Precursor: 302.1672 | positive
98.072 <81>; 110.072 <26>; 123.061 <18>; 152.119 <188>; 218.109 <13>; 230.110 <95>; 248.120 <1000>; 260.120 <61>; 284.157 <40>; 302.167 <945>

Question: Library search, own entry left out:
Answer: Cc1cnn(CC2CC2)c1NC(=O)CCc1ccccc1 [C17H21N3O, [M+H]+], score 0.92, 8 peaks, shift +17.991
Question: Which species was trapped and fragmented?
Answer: [M+H]+
Question: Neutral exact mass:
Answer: 301.1590
Question: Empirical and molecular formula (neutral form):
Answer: C17H20FN3O
Question: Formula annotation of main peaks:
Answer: 260.120 C14H15FN3O+, 248.120 C13H15FN3O+, 230.110 C13H13FN3+, 152.119 C8H14N3+, 98.072 C4H8N3+
Question: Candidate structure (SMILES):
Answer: O=C(CCc1ccc(F)cc1)Nc1c(C)cnn1CC1CC1
Question: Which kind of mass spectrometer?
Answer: Bruker timsTOF Pro 2
Question: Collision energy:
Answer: 20 eV
Question: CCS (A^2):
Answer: 169.6
